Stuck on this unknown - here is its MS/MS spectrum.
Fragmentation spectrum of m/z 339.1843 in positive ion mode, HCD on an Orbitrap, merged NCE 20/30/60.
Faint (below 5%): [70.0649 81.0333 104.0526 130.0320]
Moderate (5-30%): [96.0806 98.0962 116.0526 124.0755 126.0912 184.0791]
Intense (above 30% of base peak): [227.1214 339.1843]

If [M+H]+ is correct, the neutral compound is 339.1843 - 1.0073 = 338.1770 Da.
Considering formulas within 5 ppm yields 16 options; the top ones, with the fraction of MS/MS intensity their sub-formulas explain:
C11H27ClN8S +0.7 ppm, 87%
C16H26N4O2S -1.8 ppm, 100%
C9H23FN10OS +2.7 ppm, 100%
Tied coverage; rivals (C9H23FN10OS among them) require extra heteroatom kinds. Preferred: C16H26N4O2S, -1.8 ppm, RDBE 6.
Assigned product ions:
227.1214 C11H19N2OS+, loss of C5H8N2O
184.0791 C9H14NOS+, loss of C7H13N3O
126.0912 C7H12NO+, loss of C9H15N3OS
124.0755 C7H10NO+, loss of C9H17N3OS
116.0526 C5H10NS+, loss of C11H17N3O2
98.0962 C6H12N+, loss of C10H15N3O2S
96.0806 C6H10N+, loss of C10H17N3O2S
81.0333 C5H5O+, loss of C11H22N4OS
70.0649 C4H8N+, loss of C12H19N3O2S
Possible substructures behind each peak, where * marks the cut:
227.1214 *CN1CCCC(C(=O)N2CCSCC2)C1
126.0912 *CN1CCCC(C(*)=O)C1
124.0755 *CN1CCCC(C(*)=O)C1
98.0962 *CN1CCCC(*)C1
This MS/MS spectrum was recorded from CC(C)c1noc(CN2CCCC(C(=O)N3CCSCC3)C2)n1, which has the formula C16H26N4O2S.
